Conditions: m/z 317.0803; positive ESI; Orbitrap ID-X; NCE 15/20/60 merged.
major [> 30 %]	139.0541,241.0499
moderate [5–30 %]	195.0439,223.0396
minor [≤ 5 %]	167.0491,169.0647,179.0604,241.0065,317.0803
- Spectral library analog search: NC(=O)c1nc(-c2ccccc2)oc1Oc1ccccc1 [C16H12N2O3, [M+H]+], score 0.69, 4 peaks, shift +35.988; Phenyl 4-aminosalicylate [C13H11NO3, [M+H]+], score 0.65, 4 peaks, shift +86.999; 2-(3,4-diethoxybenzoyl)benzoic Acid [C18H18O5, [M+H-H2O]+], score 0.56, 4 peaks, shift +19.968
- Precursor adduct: [M+H]+
- How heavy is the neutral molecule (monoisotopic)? 316.0736
- Which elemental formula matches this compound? C20H12O4
- Write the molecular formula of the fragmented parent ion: C20H13O4+
- Identify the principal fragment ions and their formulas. 241.0499 C14H9O4+, 223.0396 C14H7O3+, 195.0439 C13H7O2+, 169.0647 C12H9O+
- How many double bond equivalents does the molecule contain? 15
- Structure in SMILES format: O=C(Oc1ccccc1)c1cc2c(ccc3ccccc32)oc1=O
